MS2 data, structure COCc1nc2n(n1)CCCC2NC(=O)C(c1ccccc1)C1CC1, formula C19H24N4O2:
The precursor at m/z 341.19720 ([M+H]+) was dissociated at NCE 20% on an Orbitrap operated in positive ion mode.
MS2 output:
[131.08524,54], [166.09724,62], [171.05516,32], [183.12378,97], [264.14935,31], [281.17722,36], [309.17084,30], [341.19659,100]
